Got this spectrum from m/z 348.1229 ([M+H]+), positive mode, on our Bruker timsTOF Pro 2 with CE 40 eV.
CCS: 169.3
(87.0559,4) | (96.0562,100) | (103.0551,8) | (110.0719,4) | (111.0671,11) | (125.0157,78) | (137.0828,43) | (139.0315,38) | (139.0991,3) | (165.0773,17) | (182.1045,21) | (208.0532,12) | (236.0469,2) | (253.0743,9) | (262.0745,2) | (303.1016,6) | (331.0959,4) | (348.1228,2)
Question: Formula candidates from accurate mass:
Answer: C19H19F2NOS (+0.2 ppm), C11H15F2N7O4 (+0.8 ppm), C10H22FN3O7S (-1.8 ppm), C16H18ClN5O2 (+2.1 ppm), C11H20F3N3O4S (+8.5 ppm); 77 CHNOPSFCl formulas within 10 ppm
Question: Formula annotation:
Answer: C16H18ClN5O2
Question: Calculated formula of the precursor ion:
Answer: C16H19ClN5O2+
Question: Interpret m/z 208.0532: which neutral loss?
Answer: C5H8N4O
Question: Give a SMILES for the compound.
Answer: Cc1nnc2n1CC(C(N)=O)N(C(=O)CCc1ccc(Cl)cc1)C2
